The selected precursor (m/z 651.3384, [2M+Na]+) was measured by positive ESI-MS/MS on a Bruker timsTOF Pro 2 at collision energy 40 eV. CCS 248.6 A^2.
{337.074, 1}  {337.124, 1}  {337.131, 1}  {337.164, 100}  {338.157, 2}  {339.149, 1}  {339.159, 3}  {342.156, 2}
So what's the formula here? C17H22N4O2. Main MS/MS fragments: 337.164 C17H22N4NaO2+. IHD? 9.
